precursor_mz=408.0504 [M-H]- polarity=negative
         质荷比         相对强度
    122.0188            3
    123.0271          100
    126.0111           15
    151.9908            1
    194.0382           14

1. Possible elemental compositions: C15H17ClFNO9 (+0.2 ppm), C19H20ClNO3S2 (+0.9 ppm), C17H9ClFN9O (-6.3 ppm); 224 CHNOPSFCl formulas within 10 ppm
2. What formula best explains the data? C19H20ClNO3S2
3. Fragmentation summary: 123.0271 C7H7S-
4. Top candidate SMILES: Cc1ccc(SCCNC(=O)C2(S(=O)(=O)c3ccc(Cl)cc3)CC2)cc1
5. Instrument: Bruker timsTOF Pro 2
6. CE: 60 eV
7. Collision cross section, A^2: 195.5
